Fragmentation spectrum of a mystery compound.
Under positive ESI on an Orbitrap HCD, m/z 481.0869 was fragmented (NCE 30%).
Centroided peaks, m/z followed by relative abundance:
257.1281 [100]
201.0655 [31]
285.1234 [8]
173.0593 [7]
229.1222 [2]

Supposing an [M+H]+ ion, M works out to 481.0869 - 1.0073 = 480.0796 Da.
Elemental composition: C23H21BrN4O3, -0.2 ppm, RDBE 15.
Which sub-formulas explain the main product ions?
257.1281 C15H17N2O2+, loss of C8H5BrN2O
201.0655 C11H9N2O2+, loss of C12H13BrN2O
Output: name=2-{[3-(2-BROMOPHENYL)-1,2,4-OXADIAZOL-5-YL]METHYL}-6-(4-BUTOXYPHENYL)-2,3-DIHYDROPYRIDAZIN-3-ONE; formula=C23H21BrN4O3; smiles=CCCCOc1ccc(-c2ccc(=O)n(Cc3nc(-c4ccccc4Br)no3)n2)cc1
Remember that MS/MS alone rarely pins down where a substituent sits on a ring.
